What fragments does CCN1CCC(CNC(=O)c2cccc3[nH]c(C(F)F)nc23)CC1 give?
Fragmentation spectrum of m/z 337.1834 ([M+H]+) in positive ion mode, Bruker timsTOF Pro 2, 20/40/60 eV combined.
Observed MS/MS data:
117.0453 (48); 124.1128 (20) = C8H14N+; 126.1287 (354) = C8H16N+; 155.0267 (22); 167.0424 (163) = C8H5F2N2+; 175.0314 (43) = C9H4FN2O+; 195.0385 (450) = C9H5F2N2O+; 337.1855 (1000) = C17H23F2N4O+
CCS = 179.6
